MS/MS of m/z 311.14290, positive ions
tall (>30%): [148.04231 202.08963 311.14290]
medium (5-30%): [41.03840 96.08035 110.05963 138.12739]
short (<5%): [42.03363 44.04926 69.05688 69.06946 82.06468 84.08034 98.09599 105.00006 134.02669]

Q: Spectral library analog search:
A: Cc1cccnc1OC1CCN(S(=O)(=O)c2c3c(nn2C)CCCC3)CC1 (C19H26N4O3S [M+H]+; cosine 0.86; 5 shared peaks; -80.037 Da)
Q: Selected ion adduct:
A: [M+H]+
Q: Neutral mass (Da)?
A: 310.1351
Q: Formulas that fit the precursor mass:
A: C23H18O (-0.5 ppm), C15H22N2O3S (+1.6 ppm), C13H27O4PS (-3.7 ppm), C10H23ClN6OS (+4.4 ppm); 20 CHNOPSFCl formulas within 5 ppm
Q: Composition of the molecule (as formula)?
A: C15H22N2O3S
Q: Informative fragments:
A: 84.08034 = tetrahydropyridinium (piperidine type)
Q: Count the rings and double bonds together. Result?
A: 6
Q: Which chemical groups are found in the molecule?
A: sulfonamide, pyridine, piperidine
Q: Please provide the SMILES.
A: Cc1cccc(OCC2CCCN(S(=O)(=O)C3CC3)C2)n1
Q: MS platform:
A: Orbitrap ID-X
Q: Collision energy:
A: NCE 20/30/60 merged
